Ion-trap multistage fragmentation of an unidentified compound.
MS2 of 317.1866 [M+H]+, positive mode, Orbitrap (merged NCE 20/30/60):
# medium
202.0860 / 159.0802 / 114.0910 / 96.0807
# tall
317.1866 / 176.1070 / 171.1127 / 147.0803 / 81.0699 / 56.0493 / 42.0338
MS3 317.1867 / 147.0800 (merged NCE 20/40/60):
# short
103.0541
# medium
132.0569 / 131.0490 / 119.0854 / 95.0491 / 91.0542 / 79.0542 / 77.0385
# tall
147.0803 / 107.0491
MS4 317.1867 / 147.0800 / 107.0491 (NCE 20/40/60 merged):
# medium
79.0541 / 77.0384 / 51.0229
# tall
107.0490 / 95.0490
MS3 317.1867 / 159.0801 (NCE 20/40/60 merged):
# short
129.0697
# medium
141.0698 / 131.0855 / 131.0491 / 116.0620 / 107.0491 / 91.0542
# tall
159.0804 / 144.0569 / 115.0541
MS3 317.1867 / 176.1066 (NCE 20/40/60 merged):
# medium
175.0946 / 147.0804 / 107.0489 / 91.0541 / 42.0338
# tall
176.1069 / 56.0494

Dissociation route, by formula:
C18H25N2O3+, minus C8H14N2O2 gives C10H11O+, minus C3H4 gives C7H7O+
C18H25N2O3+, minus C7H14N2O2 gives C11H11O+
C18H25N2O3+, minus C7H11NO2 gives C11H14NO+
{"formula": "C18H24N2O3", "smiles": "O=C(NC1CCC(O)CC1)N1CC=C(c2ccc(O)cc2)CC1"}
